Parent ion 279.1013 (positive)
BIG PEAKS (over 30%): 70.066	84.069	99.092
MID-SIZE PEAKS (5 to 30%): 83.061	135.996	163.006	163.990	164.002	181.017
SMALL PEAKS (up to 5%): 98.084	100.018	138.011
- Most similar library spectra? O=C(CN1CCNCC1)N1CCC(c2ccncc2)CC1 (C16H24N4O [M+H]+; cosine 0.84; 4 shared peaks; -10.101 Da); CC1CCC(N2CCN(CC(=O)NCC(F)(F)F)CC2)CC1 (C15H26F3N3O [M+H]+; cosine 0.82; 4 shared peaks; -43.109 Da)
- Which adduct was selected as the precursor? [M+H]+
- neutral_monoisotopic_mass: 278.0934
- Formula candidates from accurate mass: C6H14F4N6S (+1.2 ppm), C13H15ClN4O (+2.1 ppm), C11H20ClN2O2P (-3.8 ppm), C15H15FO4 (-5.1 ppm); 34 CHNOPSFCl formulas within 10 ppm
- What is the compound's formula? C13H15ClN4O
- Tentative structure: O=c1nc(CN2CCNCC2)[nH]c2ccc(Cl)cc12
- Compound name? 6-chloro-2-[(piperazin-1-yl)methyl]-3,4-dihydroquinazolin-4-one
- Instrument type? Bruker timsTOF Pro 2
- CE: 60 eV
- Collision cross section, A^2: 162.8
